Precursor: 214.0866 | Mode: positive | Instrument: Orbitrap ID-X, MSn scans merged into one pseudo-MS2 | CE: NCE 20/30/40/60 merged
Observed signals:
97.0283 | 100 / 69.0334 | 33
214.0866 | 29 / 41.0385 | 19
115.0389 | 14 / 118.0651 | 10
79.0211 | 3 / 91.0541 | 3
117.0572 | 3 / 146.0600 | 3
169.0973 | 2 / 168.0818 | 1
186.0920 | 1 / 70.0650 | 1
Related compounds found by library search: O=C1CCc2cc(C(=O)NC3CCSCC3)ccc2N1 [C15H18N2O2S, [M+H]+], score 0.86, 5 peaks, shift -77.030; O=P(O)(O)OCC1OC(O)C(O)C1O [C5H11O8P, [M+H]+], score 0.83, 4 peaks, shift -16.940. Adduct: [M+H-H2O]+. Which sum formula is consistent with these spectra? C13H13NO3. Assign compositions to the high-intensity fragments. 118.0651 C8H8N+, 97.0283 C5H5O2+, 69.0334 C4H5O+, 41.0385 C3H5+. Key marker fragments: 91.0541 = benzyl/tropylium. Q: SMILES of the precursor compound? O=C(O)C1(C(=O)N2Cc3ccccc3C2)CC1.
